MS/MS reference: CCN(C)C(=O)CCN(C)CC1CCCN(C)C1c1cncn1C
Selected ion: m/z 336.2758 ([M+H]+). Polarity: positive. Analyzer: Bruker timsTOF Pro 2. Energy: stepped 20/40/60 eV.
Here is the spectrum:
**strong (>30%)** 114.0915	157.1344
**medium (5-30%)** 86.0603	336.2760
**weak (<5%)** 98.0605
